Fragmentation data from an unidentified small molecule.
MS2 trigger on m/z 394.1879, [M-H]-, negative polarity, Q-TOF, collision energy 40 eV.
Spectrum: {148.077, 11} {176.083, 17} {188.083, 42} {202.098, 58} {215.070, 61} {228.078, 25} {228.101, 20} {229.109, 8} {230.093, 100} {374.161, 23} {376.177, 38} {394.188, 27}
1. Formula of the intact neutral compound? C21H25N5O3
2. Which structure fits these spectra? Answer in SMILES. c1c(CNC(=O)CCc2c(C)c3c(C)nn(C)c3[nH]c2=O)cccc1C(=O)NC
3. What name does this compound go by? N-methyl-3-[(3-{1,3,4-trimethyl-6-oxo-1H,6H,7H-pyrazolo[3,4-b]pyridin-5-yl}propanamido)methyl]benzamide
